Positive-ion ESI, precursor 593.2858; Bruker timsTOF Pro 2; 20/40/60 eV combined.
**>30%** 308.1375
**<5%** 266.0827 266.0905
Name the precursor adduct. [2M+Na]+
Anyone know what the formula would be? C16H19N3O2
PRECURSOR_FORMULA: C32H38N6NaO4+
Candidate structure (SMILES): CC(C)Oc1ncccc1NC(=O)c1cccn1C1CC1
